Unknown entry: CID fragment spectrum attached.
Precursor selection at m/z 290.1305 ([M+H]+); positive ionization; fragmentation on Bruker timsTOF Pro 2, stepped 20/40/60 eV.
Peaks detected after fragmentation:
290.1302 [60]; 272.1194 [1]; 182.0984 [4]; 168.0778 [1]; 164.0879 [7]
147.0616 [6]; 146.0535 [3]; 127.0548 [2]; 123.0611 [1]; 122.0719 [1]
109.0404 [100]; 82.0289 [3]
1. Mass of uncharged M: 289.1227
2. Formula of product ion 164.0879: C10H11FN+
3. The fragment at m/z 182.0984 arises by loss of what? C5H4N2O
4. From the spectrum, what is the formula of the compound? C15H16FN3O2
5. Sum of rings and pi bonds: 9
6. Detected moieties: amide, alcohol, benzene ring, pyrrolidine, pyrazole, aryl fluoride
7. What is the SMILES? Cc1[nH]ncc1C(=O)N1CC(O)CC1c1cccc(F)c1
8. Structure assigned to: 5-(3-fluorophenyl)-1-(5-methyl-1H-pyrazole-4-carbonyl)pyrrolidin-3-ol
